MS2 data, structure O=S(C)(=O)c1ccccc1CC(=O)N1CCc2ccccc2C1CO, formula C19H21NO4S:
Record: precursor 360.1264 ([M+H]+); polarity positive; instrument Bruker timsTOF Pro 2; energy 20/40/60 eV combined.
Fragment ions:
# ABUNDANT [over 30%]
169.032 [C8H9O2S+]
# LESS ABUNDANT [5 to 30%]
107.050,129.070 [C10H9+],146.097 [C10H12N+],164.107 [C10H14NO+],197.027 [C9H9O3S+],360.127 [C19H22NO4S+]
# LOW ABUNDANCE [up to 5%]
78.047 [C6H6+],117.069 [C9H9+],119.086 [C9H11+],147.091,342.117 [C19H20NO3S+]
Ion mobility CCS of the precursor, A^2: 179.4
